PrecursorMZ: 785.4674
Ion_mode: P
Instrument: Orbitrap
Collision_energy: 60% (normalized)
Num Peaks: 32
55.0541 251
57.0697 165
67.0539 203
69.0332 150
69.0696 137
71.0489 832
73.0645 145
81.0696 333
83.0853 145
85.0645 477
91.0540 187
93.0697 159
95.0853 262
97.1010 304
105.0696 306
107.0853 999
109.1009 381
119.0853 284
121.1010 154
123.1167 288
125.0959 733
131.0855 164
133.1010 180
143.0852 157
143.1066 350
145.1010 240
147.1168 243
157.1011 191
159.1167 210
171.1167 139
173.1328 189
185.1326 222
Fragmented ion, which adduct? [M+H]+
Based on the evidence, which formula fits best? C41H68O14
Identify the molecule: Astragaloside IV
SMILES: CC(C)(O)C1CCC(C)(C2C(O)CC3(C)C4CC(OC5OC(CO)C(O)C(O)C5O)C5C(C)(C)C(OC6OCC(O)C(O)C6O)CCC56CC46CCC23C)O1
